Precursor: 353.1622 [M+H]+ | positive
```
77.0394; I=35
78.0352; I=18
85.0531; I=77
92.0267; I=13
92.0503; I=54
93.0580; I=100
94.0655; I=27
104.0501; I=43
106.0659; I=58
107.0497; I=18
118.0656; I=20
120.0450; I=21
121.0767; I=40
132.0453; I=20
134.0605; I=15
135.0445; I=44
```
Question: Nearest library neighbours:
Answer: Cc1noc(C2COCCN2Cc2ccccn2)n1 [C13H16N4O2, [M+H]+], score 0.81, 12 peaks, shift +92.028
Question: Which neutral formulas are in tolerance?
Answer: C10H25N8O2PS (-2.7 ppm), C19H20N4O3 (+3.9 ppm), C14H29ClN4S2 (+7.7 ppm), C12H17FN10O2 (+8.3 ppm); 54 CHNOPSFCl formulas within 10 ppm
Question: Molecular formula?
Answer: C19H20N4O3
Question: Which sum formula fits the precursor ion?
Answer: C19H21N4O3+
Question: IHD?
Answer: 12
Question: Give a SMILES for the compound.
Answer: COc1ccc(-c2nc(C3CN(Cc4ccccn4)CCO3)no2)cc1
Question: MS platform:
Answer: Bruker timsTOF Pro 2
Question: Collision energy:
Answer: 60 eV
